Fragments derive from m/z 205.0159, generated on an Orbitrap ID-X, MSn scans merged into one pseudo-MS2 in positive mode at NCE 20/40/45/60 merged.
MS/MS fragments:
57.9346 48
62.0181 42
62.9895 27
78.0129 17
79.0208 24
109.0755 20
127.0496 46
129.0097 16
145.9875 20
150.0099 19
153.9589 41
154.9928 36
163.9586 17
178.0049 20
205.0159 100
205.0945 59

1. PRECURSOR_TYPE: [M+H-H2O]+
2. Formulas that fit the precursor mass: C9H7N2O3P (-1.1 ppm), C10H7ClN2O2 (-1.9 ppm), C7H10O6S (-2.8 ppm), C8H11FO2S2 (+3.3 ppm); 9 CHNOPSFCl formulas within 5 ppm
3. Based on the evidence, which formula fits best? C10H7ClN2O2
4. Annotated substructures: carboxylic acid; benzene ring; pyrazole; aryl chloride
5. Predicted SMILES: O=C(O)c1cn[nH]c1-c1cccc(Cl)c1
